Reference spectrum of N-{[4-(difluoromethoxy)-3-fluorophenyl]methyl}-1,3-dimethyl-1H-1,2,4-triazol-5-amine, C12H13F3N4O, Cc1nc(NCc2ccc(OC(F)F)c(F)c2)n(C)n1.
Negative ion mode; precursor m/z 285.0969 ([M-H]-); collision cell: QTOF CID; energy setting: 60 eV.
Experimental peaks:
141.0162,12 C7H3F2O-;
93.0196,10 C3HN4-;
93.0151,79 C6H2F-;
91.0187,51 C6H3O-;
73.0084,100 C6H-
Ion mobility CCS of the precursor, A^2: 164.1
